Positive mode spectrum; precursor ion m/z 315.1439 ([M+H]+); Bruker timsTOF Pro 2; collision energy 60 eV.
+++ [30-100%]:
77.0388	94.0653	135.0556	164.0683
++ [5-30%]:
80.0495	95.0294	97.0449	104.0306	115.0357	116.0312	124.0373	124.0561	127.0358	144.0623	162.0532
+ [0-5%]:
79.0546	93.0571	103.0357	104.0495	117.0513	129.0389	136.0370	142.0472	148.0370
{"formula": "C14H17F3N4O", "smiles": "c1(C2CC2)cc(C(=O)NCC23CNCC2(C(F)(F)F)C3)n[nH]1"}
